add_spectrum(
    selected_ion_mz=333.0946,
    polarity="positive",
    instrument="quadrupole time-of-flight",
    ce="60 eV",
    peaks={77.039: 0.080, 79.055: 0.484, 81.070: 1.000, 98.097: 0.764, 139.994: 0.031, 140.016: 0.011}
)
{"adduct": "[M+H]+", "neutral_mass": "332.0864", "precursor_ion": "C13H21N2O4S2+", "fragments": "139.994 C6H4O2S+, 98.097 C6H12N+, 81.070 C6H9+, 79.055 C6H7+, 77.039 C6H5+", "formula": "C13H20N2O4S2", "rdbe": "5", "groups": "ester, methoxy, primary amine, sulfonamide, thiophene", "smiles": "COC(=O)c1scc(C)c1S(=O)(=O)NC1(CN)CCCC1"}
